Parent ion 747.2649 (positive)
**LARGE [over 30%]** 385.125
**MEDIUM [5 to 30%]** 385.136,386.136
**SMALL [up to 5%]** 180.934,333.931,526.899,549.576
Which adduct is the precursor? [2M+Na]+. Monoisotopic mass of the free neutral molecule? 362.1379. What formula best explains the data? C20H18N4O3. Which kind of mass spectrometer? Bruker timsTOF Pro 2. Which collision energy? 40 eV. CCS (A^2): 283.1.
